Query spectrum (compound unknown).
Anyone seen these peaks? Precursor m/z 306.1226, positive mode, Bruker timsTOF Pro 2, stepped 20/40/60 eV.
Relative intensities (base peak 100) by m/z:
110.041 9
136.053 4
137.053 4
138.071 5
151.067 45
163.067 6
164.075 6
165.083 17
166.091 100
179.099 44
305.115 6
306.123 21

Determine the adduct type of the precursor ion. [M+H]+. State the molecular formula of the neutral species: C13H15F4N3O. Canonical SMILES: CN1CCN(CC(=O)NCC(F)(F)F)c2ccc(F)cc21.
